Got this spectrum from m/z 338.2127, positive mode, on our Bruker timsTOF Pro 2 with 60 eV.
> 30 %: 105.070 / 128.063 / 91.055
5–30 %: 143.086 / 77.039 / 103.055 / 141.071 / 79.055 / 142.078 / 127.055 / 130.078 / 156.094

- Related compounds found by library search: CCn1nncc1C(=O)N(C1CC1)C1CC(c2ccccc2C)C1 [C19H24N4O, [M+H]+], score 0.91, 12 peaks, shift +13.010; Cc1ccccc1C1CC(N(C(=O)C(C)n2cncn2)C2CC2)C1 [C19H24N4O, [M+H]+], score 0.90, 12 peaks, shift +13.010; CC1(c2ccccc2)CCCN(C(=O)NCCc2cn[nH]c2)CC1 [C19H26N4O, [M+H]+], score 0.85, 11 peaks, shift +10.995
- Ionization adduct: [M+H]+
- Calculate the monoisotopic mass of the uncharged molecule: 337.2042
- Top-ranked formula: C22H27NO2
- Peaks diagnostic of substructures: 91.055 = benzyl/tropylium; 77.039 = phenyl
- What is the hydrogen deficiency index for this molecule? 10
- Putative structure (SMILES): Cc1ccccc1C1(CNC(=O)CCc2ccccc2)CCOCC1
